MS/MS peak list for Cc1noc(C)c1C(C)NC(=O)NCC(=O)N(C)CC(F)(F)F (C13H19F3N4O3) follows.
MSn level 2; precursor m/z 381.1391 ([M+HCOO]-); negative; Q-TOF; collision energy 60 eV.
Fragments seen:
99.0205 ... 100%, 129.0469 ... 28%, 114.0232 ... 19%, 81.0471 ... 14%, 129.0499 ... 9%
